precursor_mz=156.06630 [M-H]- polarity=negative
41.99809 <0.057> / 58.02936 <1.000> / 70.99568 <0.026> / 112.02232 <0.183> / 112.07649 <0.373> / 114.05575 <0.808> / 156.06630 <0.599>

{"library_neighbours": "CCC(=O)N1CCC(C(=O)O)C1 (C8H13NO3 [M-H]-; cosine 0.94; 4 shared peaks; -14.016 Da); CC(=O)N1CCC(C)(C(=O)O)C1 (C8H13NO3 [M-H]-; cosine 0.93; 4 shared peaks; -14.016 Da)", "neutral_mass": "157.0739", "formula": "C7H11NO3", "neutral_losses": "C2H2O (ketene) to 114.05575; CO2 (carbon dioxide) to 112.07649", "diagnostic_ions": "41.99809 = cyanate", "smiles": "CC(=O)N1CCC(C(=O)O)C1", "instrument": "Orbitrap ID-X", "collision_energy": "20% (normalized)"}
